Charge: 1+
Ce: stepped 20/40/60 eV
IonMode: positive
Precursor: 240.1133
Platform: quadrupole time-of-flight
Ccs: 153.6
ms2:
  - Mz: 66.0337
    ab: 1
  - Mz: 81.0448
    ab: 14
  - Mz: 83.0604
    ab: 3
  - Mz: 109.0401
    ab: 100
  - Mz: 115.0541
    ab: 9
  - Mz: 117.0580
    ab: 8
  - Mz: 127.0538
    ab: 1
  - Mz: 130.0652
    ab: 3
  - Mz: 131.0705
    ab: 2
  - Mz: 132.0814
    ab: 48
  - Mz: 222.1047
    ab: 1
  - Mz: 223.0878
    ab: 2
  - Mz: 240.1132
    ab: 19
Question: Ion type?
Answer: [M+H-NH3]+
Question: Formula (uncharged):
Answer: C14H16N4O
Question: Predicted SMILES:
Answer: Cc1nc(C(=O)NC2Cc3ccccc3C2N)c[nH]1
